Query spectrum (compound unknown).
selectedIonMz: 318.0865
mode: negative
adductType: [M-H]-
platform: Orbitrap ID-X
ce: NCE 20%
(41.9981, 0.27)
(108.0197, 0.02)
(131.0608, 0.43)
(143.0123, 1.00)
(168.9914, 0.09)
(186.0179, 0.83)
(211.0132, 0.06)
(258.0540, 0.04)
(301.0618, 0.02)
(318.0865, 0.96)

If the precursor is [M-H]-, then M = 318.0865 + 1.0073 = 319.0938 Da.
Even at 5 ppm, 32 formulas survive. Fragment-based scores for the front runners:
C13H13F4N3O2 -1.9 ppm, 99%
C12H14N7O2P -2.8 ppm, 99%
C13H14ClN7O -3.3 ppm, 99%
C10H17N5O5S -4.0 ppm, 99%
C13H13F4N3O2 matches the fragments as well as C13H14ClN7O; still, the formula is C13H14ClN7O (-3.3 ppm, RDBE 10).
Key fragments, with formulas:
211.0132 C6H4ClN6O-, loss of C7H9N
186.0179 C5H5ClN5O-, loss of C8H8N2
168.9914 C5H2ClN4O-, loss of C8H11N3
143.0123 C4H4ClN4-, loss of C9H9N3O
131.0608 C8H7N2-, loss of C5H6ClN5O
41.9981 CNO-, loss of C12H13ClN6; cyanate
Possible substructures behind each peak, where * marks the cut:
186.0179 *NC(=O)c1nc(Cl)c(N)nc1N
168.9914 *C(=O)c1nc(Cl)c(N)nc1N
143.0123 *c1nc(Cl)c(N)nc1N
131.0608 *C(N)=NCc1ccccc1
Compound: Benzamil. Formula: C13H14ClN7O. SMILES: NC(=NCc1ccccc1)NC(=O)c1nc(Cl)c(N)nc1N.
What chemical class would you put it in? Pyrazines
